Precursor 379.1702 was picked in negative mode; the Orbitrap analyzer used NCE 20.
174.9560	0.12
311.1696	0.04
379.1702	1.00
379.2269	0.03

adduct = [M-H]-
candidate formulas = C17H22F2N6O2 (+0.6 ppm), C13H27F3N2O7 (+1.2 ppm), C19H28N2O4S (+1.3 ppm), C20H24N6S (-2.2 ppm), C16H26F2N2O6 (+4.2 ppm); 38 CHNOPSFCl formulas within 5 ppm
formula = C19H28N2O4S
precursor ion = C19H27N2O4S-
groups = amide; sulfonamide; benzene ring; piperidine
smiles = Cc1ccc(S(=O)(=O)N2CCCC(CC3CCOC3)C2)cc1NC(C)=O
